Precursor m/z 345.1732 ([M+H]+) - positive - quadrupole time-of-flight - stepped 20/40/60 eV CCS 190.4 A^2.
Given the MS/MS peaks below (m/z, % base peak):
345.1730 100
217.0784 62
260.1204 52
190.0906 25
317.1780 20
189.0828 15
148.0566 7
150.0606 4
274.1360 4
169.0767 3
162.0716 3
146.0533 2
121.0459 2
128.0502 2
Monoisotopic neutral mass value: 344.1649. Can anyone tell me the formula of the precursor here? C18H22FN4O2+. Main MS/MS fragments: 317.1780 C17H22FN4O+; 274.1360 C15H17FN3O+; 260.1204 C14H15FN3O+; 217.0784 C12H10FN2O+; 190.0906 C11H11FN2+; 189.0828 C11H10FN2+; 150.0606 C8H7FN2+; 148.0566 C9H7FN+. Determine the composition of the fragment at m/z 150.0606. C8H7FN2+. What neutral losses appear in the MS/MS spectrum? CO (carbon monoxide) to 317.1780. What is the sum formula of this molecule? C18H21FN4O2. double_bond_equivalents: 10. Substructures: amide; lactam; benzene ring; piperazine; pyrazole; aryl fluoride. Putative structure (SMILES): Cc1cc(C)n(-c2ccc(C(=O)N3CCNC(=O)C3(C)C)cc2F)n1.
